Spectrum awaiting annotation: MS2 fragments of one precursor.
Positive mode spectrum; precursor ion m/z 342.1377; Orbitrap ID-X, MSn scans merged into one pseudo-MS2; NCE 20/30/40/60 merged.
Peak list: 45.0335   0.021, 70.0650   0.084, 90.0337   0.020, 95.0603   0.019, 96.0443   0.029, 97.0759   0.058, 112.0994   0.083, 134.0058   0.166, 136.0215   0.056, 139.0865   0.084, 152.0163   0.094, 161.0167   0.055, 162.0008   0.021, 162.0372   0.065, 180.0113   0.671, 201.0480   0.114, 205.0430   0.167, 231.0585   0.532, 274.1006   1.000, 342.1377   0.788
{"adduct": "[M+H]+", "neutral_mass": "341.1310", "precursor_ion": "C17H20N5OS+", "fragments": "274.1006 C14H16N3OS+, 231.0585 C12H11N2OS+, 205.0430 C10H9N2OS+, 201.0480 C11H9N2S+, 134.0058 C7H4NS+", "formula": "C17H19N5OS", "rdbe": "11", "groups": "amide; tertiary amine; benzene ring; piperazine; pyrazole; thiazole", "smiles": "O=C(c1nc2ccccc2s1)N1CCN(CCn2cccn2)CC1"}
